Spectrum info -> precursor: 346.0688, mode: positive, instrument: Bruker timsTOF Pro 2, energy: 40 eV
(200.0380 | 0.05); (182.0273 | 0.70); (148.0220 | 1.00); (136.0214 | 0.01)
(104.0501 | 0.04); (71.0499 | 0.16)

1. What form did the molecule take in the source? [M+H]+
2. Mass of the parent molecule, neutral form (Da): 345.0606
3. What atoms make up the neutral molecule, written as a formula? C16H15N3O2S2
4. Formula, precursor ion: C16H16N3O2S2+
5. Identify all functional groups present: amide; benzene ring; thiazole
6. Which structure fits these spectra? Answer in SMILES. O=C(NCc1nc2ccccc2s1)c1csc(C2CCCO2)n1
